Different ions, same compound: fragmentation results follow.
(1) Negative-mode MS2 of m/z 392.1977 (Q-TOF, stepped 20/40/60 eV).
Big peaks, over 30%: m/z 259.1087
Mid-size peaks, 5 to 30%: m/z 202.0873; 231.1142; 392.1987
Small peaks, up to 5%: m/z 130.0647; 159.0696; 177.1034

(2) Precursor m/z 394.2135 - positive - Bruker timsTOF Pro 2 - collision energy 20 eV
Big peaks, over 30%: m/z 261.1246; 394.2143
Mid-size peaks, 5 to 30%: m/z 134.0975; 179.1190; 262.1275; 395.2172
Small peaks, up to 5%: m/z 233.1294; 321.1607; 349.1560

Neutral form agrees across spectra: 393.2050 from 392.1977 as [M-H]-, 393.2062 from 394.2135 as [M+H]+.
FORMULA	C23H27N3O3
FRAGMENTS	from the [M-H]- precursor, 259.1087 C14H15N2O3-; 231.1142 C13H15N2O2-; 202.0873 C12H12NO2-; 177.1034 C10H13N2O-
SMILES	CCc1ccccc1N1CC(C(=O)Nc2ccc(CC(=O)N(C)C)cc2)CC1=O
